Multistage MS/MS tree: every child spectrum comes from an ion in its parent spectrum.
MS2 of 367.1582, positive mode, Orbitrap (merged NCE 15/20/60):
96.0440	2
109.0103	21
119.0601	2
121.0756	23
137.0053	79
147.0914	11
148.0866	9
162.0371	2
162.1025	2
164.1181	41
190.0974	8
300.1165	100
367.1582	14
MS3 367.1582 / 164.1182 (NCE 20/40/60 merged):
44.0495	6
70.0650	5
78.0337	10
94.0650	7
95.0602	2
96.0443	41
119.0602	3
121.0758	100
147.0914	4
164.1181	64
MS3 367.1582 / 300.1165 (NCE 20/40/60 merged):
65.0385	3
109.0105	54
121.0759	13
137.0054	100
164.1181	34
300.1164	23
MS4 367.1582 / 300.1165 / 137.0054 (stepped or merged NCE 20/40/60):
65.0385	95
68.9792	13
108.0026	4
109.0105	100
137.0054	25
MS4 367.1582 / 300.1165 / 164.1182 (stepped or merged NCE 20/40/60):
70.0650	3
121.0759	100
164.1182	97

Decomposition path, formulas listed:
C20H23N4OS+, minus C11H9NOS gives C9H14N3+
C20H23N4OS+, minus C4H5N gives C16H18N3OS+, minus C9H13N3 gives C7H5OS+
C20H23N4OS+, minus C4H5N gives C16H18N3OS+, minus C7H4OS gives C9H14N3+
{"adduct": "[M+H]+", "formula": "C20H22N4OS", "smiles": "O=C(CC(c1cccs1)n1cccc1)N1CCN(c2ccccn2)CC1"}
